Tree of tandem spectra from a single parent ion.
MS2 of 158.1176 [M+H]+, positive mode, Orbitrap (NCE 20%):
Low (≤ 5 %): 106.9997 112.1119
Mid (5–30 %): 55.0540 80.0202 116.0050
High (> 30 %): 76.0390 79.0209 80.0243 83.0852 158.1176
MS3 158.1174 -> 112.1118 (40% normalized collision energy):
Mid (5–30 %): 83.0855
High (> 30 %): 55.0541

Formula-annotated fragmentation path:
C8H16NO2+ -(CH2O2)-> C7H14N+
{"formula": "C8H15NO2", "smiles": "O=C(O)CNC1CCCCC1", "name": "N-cyclohexylglycine"}
